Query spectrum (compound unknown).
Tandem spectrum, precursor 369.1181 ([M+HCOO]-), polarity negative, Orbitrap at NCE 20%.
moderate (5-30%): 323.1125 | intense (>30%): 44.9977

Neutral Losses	CH2O2 (formic acid from the adduct) to 323.1125
Formula	C15H15F3N4O
Smiles	Nc1cn(Cc2ccc(C(=O)NC3CC3)cc2)nc1C(F)(F)F
